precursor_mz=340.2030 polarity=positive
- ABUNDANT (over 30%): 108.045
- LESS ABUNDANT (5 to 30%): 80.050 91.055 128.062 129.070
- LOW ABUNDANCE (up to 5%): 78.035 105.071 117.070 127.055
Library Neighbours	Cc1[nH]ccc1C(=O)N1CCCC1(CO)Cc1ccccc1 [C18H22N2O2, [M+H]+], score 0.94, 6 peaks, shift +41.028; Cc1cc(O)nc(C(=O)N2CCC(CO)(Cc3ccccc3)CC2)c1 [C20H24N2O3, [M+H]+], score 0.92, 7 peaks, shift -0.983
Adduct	[M+H]+
Candidate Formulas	C13H25N9S (+1.1 ppm), C19H30ClNO2 (-2.3 ppm), C20H25N3O2 (+3.1 ppm); 27 CHNOPSFCl formulas within 10 ppm
Formula	C20H25N3O2
Precursor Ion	C20H26N3O2+
Fragments	108.045 C6H6NO+; 91.055 C7H7+; 80.050 C5H6N+
Groups	amide; benzene ring; piperazine
Smiles	Cn1cccc1C(=O)N1CCN(C(=O)CCCc2ccccc2)CC1
Instrument	Bruker timsTOF Pro 2
Collision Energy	60 eV
Ccs	185.0
